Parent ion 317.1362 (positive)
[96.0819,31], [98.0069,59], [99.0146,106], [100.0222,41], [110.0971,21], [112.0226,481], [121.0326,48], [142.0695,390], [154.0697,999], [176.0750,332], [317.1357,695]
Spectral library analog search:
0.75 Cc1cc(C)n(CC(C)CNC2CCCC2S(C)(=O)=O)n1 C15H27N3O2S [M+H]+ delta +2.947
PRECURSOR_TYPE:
[M+H]+
Best-fit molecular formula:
C14H24N2O2S2
Number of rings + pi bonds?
4
Write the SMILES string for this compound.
CC(C)Cc1ncc(CN2CCC(C)S(=O)(=O)CC2)s1
Instrument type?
Bruker timsTOF Pro 2
CE:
20/40/60 eV combined
CCS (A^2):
176.0
